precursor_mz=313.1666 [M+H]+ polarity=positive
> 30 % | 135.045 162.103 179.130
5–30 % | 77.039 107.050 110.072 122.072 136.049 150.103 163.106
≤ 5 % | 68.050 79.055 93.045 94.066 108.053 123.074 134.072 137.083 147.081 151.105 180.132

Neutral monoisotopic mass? 312.1586. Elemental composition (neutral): C17H20N4O2. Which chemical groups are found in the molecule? amide, phenol, benzene ring. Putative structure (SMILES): Cc1cc(O)ccc1C(=O)NCc1nnc(C2CC2)n1C1CC1. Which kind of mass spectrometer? Bruker timsTOF Pro 2. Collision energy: 40 eV. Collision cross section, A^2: 179.7.
